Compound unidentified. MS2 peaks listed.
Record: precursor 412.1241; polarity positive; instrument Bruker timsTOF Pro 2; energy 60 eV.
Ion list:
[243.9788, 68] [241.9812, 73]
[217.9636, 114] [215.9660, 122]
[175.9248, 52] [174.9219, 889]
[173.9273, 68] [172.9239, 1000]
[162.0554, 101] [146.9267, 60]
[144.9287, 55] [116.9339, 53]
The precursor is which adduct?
[M+H]+
Give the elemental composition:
C18H26BrN3O3
Report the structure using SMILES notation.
CC1CC(C)CN(C(=O)CN2CCN(C(=O)c3coc(Br)c3)CC2)C1
